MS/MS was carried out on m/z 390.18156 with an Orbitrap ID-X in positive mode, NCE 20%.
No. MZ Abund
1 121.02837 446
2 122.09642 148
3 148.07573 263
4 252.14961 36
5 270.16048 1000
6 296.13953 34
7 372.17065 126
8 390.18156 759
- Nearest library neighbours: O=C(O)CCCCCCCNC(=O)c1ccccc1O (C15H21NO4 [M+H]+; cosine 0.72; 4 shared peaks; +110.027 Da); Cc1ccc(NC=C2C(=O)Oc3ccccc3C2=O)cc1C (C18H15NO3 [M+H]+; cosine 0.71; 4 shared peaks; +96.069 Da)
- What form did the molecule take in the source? [M+H]+
- Which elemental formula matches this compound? C23H23N3O3
- Formula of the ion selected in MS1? C23H24N3O3+
- What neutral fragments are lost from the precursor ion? H2O (water) to 372.17065
- Structure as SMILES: Cc1ccc(NC(=O)c2cccc(N(C)C)c2)cc1NC(=O)c1ccc(O)cc1
